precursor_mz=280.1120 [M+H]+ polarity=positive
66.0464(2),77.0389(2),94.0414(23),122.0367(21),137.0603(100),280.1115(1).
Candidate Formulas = C13H17N3O2S (+2.1 ppm), C10H15F6NO (-3.8 ppm), C14H18NO3P (+8.2 ppm); 23 CHNOPSFCl formulas within 10 ppm
Formula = C13H17N3O2S
Precursor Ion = C13H18N3O2S+
Groups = phenol, methoxy, benzene ring
Smiles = CCCc1nnc(NCc2ccc(OC)c(O)c2)s1
Instrument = Bruker timsTOF Pro 2
Collision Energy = 20/40/60 eV combined
Ccs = 165.6
